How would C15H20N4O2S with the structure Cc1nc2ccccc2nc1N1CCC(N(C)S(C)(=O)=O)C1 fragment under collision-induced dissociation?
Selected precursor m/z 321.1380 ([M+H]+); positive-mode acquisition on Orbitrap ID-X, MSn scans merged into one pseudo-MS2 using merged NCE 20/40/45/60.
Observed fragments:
above 30% of base peak: 143.0603,212.1183,321.1381. 5-30%: 70.0650,75.0228,102.0337,130.0398,145.0759,157.0759,172.0869,173.0947,184.0869.
